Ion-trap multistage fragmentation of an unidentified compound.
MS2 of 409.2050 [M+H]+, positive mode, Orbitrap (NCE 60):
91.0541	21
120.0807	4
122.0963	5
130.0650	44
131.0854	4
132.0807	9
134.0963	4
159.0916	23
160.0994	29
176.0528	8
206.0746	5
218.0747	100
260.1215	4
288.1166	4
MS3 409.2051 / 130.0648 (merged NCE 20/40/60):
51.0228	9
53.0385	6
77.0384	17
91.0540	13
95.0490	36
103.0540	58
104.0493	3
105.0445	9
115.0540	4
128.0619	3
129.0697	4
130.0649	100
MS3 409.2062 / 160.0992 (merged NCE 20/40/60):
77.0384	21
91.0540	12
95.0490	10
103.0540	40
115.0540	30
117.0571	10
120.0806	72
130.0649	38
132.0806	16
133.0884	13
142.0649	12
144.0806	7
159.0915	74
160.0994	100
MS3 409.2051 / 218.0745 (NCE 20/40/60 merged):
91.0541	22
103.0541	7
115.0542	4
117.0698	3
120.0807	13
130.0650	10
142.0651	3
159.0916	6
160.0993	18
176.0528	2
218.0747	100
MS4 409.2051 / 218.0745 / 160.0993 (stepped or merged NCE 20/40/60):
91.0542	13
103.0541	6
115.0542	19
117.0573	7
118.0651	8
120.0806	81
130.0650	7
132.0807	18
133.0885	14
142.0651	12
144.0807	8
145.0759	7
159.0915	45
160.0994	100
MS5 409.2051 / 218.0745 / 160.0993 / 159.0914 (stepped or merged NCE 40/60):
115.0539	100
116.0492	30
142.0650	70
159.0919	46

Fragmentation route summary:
C23H29N4OS+, minus C14H21N3OS gives C9H8N+
C23H29N4OS+, minus C12H17NO gives C11H12N3S+
1. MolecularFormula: C23H28N4OS
2. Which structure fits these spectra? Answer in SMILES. c1ccccc1CCc1nnc(SCC(=O)Nc2c(C)cccc2C)n1CCC
